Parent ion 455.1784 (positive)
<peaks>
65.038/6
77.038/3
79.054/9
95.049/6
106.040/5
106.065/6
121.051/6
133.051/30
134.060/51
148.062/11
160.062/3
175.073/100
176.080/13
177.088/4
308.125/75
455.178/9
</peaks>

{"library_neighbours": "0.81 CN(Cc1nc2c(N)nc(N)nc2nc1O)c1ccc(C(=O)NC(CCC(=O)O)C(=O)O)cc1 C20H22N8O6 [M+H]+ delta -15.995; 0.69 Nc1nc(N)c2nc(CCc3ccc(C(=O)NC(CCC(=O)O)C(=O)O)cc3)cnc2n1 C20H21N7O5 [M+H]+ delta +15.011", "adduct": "[M+H]+", "formula": "C20H22N8O5", "fragments": "308.125 C15H14N7O+; 177.088 C7H9N6+; 176.080 C7H8N6+; 175.073 C7H7N6+; 148.062 C6H6N5+; 134.060 C8H8NO+; 106.065 C7H8N+; 79.054 C6H7+", "name": "methotrexate", "smiles": "CN(Cc1cnc2nc(N)nc(N)c2n1)c1ccc(C(=O)NC(CCC(=O)O)C(=O)O)cc1", "instrument": "Orbitrap ID-X, MSn scans merged into one pseudo-MS2", "collision_energy": "NCE 15/20/30/40/60 merged"}
